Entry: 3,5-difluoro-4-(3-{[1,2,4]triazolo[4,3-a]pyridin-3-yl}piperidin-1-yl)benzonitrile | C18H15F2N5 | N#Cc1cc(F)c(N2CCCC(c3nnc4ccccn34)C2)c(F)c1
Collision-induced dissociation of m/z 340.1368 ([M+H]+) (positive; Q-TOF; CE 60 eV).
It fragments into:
78.035 6
93.046 43
132.056 7
133.064 17
134.041 6
145.020 6
146.072 16
152.031 10
157.064 14
158.072 58
165.026 100
166.035 46
173.027 9
174.104 7
179.042 6
181.058 61
CCS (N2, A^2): 181.2
